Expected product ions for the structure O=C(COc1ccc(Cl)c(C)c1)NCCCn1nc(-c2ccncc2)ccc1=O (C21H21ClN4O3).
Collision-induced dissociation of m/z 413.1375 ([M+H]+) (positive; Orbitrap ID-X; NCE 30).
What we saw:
mz 99.0676 abund 11
mz 155.0257 abund 5
mz 174.0661 abund 8
mz 208.0871 abund 2
mz 214.0974 abund 75
mz 240.0786 abund 100
mz 413.1371 abund 29
